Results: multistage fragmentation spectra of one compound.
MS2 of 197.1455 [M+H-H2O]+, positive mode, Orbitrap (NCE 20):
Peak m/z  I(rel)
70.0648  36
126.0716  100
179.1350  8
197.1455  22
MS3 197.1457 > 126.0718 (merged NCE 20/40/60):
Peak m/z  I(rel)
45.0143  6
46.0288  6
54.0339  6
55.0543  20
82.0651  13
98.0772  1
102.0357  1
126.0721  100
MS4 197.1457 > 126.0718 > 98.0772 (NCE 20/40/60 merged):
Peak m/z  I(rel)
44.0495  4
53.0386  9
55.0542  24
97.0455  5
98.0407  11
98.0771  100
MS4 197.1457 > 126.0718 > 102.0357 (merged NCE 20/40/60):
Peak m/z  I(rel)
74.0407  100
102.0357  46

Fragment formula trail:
C9H18BN2O2+ -(C4H9N)-> C5H9BNO2+ -(CO)-> C4H9BNO+
{"formula": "C9H19BN2O3", "class": "Carboxylic acids and derivatives / Amino acids, peptides, and analogues", "name": "Talabostat", "smiles": "CC(C)C(N)C(=O)N1CCCC1B(O)O"}
